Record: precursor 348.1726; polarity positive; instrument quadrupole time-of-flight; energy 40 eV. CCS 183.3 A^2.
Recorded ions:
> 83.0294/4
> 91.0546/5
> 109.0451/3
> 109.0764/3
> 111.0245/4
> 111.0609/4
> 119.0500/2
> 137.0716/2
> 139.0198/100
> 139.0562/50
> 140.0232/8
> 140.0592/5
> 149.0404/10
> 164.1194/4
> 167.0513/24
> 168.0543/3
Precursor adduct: [M+H]+. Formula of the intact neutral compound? C18H22FN3O3. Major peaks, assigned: 167.0513 C9H8FO2+; 139.0562 C8H8FO+; 139.0198 C7H4FO2+. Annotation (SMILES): CCOc1c(F)cccc1C(=O)NC1CCOC1c1cnn(C)c1C. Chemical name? N-[(2R,3S)-2-(1,5-dimethyl-1H-pyrazol-4-yl)oxolan-3-yl]-2-ethoxy-3-fluorobenzamide.
